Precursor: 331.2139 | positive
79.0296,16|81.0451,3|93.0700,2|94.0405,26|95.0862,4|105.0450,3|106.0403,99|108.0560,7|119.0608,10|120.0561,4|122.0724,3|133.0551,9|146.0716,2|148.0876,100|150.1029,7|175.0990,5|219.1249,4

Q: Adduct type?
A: [M+H]+
Q: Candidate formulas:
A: C10H28ClFN8O (+2.3 ppm), C18H26N4O2 (+3.2 ppm), C15H30N4O2S (-7.0 ppm), C23H26N2 (-9.0 ppm); 19 CHNOPSFCl formulas within 10 ppm
Q: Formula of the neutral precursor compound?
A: C18H26N4O2
Q: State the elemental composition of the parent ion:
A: C18H27N4O2+
Q: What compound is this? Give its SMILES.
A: O=C(c1ccnc(N2CCCC2)n1)N1CCOCC2(CCCC2)C1
Q: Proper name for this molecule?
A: 10-[2-(pyrrolidin-1-yl)pyrimidine-4-carbonyl]-7-oxa-10-azaspiro[4.6]undecane
Q: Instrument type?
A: Bruker timsTOF Pro 2
Q: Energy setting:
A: 60 eV
Q: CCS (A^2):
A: 184.2
